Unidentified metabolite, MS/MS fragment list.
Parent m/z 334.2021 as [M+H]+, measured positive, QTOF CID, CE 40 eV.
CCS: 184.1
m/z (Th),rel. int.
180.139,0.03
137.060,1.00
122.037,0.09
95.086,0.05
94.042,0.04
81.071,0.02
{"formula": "C19H27NO4", "smiles": "COc1cc(CN(C(=O)CC2CCCCC2O)C2CC2)ccc1O"}
